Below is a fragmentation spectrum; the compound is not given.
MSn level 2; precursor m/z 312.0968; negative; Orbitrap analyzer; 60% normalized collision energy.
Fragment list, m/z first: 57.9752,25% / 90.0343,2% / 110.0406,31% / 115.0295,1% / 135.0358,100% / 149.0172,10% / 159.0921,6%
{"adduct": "[M-H]-", "formula": "C17H16FN3S", "smiles": "C(=S)(NCCc1c[nH]c2ccccc12)Nc1ccccc1F", "name": "1-(2-fluorophenyl)-3-[2-(1H-indol-3-yl)ethyl]thiourea"}
